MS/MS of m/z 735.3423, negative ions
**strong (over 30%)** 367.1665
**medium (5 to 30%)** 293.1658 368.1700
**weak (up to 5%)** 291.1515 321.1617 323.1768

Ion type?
[2M-H]-
Determine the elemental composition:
C21H24N2O4
Predicted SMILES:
COc1ccc(CN2CCCN(C(=O)c3cccc(C(=O)O)c3)CC2)cc1
MS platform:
Bruker timsTOF Pro 2
Energy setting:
stepped 20/40/60 eV
CCS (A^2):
264.2
